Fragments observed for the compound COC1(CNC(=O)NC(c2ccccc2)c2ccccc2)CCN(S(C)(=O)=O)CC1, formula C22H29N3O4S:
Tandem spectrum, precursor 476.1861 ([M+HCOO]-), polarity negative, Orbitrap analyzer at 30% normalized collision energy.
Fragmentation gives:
430.180 13 C22H28N3O4S-
398.154 18 C21H24N3O3S-
208.076 60 C6H14N3O3S-
189.069 85
44.998 100
